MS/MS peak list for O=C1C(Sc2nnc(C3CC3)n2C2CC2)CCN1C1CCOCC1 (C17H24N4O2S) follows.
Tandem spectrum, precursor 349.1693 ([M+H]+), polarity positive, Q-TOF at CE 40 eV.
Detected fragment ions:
96.0564 5
100.0227 9 C4H6NS+
108.0565 6 C5H6N3+
116.0173 27 C4H6NOS+
128.0173 55 C5H6NOS+
141.0366 6 C7H9OS+
150.1036 100 C8H12N3+
182.0756 30 C8H12N3S+
200.0749 78 C9H14NO2S+
208.0909 4 C10H14N3S+
265.1124 16 C12H17N4OS+
349.1703 39 C17H25N4O2S+
